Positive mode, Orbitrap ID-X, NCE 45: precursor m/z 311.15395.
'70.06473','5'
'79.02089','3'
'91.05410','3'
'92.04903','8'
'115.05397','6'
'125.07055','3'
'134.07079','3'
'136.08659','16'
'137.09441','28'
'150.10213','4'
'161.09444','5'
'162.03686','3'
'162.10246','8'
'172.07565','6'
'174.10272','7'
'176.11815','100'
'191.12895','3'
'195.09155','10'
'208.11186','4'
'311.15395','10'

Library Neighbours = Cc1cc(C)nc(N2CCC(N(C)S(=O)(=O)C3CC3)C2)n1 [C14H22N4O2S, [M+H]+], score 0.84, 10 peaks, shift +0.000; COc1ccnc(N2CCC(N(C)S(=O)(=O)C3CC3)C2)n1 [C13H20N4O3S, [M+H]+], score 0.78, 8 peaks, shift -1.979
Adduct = [M+H]+
Formula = C22H18N2
Fragments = 208.11186 C15H14N+, 195.09155 C13H11N2+, 115.05397 C9H7+, 92.04903 C6H6N+, 91.05410 C7H7+
Smiles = c1ccc(C2=NN(c3ccccc3)C3c4ccccc4CC23)cc1
